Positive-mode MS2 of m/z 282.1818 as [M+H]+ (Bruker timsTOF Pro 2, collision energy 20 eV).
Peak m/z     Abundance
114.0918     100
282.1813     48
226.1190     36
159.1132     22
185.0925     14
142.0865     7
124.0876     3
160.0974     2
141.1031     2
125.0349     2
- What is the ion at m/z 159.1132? C7H15N2O2+
- What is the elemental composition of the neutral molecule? C14H23N3O3
- Functional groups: amide, tertiary amine, morpholine
- Top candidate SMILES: CC1COCCN1CC(=O)Nc1cc(C(C)(C)C)no1
- Can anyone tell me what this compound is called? N-(3-tert-butyl-1,2-oxazol-5-yl)-2-(3-methylmorpholin-4-yl)acetamide
